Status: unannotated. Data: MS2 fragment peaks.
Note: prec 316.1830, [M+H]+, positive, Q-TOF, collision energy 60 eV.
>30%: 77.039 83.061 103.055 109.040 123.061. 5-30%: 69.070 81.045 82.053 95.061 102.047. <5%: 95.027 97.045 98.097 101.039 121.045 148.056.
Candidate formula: C18H22FN3O. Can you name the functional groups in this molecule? amide, benzene ring, pyrazole, aryl fluoride. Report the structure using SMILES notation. Cn1nccc1C(=O)N(CCc1cccc(F)c1)C1CCCC1.
